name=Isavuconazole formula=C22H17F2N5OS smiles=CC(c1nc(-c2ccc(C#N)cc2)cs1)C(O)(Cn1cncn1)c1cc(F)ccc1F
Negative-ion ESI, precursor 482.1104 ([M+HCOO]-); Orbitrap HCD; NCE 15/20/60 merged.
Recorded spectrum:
- INTENSE: 213.048 222.047
- MODERATE: 85.011 108.020 [C4H2N3O-] 113.021 [C6H3F2-] 198.025 202.041
- FAINT: 65.014 [C3HN2-] 119.030
